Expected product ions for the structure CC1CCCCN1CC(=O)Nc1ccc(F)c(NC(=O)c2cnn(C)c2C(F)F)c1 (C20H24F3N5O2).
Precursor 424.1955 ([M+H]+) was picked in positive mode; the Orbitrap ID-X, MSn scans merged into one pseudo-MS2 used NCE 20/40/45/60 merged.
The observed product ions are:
(424.1958 27)|(112.1119 999)|(84.0806 22)|(83.0854 22)|(69.0697 24)|(55.0542 310)|(44.0495 203)|(42.0338 34)
